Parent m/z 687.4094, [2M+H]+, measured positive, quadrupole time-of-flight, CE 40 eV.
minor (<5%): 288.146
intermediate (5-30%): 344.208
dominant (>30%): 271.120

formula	C18H25N5O2
smiles	Cc1cc(NC(=O)CNc2ccc(C(=O)NC(C)(C)C)cc2)n(C)n1
